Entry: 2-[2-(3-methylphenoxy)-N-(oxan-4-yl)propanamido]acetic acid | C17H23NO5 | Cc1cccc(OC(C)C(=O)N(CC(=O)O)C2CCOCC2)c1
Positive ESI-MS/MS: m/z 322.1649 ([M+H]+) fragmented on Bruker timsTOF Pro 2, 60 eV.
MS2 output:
BEGIN PEAKS
(91.0550,100%)
(105.0709,5%)
(107.0858,6%)
(115.0555,8%)
(117.0700,3%)
(135.0812,7%)
END PEAKS
CCS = 177.3
